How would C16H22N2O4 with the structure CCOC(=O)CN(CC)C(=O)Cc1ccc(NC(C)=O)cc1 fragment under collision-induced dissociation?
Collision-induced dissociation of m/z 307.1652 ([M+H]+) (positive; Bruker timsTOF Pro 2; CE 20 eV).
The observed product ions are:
106.0659|7 (C7H8N+)
132.1024|100 (C6H14NO2+)
148.0765|23 (C9H10NO+)
233.1300|5 (C13H17N2O2+)
261.1245|6 (C14H17N2O3+)
307.1661|3 (C16H23N2O4+)
CCS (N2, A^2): 178.1
